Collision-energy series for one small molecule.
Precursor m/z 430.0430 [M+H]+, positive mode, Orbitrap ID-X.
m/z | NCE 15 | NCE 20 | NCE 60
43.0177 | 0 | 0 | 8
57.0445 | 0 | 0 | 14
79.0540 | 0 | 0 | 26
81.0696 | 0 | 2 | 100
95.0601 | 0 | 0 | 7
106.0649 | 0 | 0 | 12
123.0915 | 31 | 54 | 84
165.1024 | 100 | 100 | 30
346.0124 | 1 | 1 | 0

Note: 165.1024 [C9H13N2O+] is the top peak at low CE, replaced by 81.0696 [C6H9+] once the energy is high.
Formula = C16H20BrN3O4S
Smiles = COc1ccc(S(=O)(=O)NC2(c3noc(C)n3)CCCCC2)cc1Br
Name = 3-bromo-4-methoxy-N-[1-(5-methyl-1,2,4-oxadiazol-3-yl)cyclohexyl]benzene-1-sulfonamide
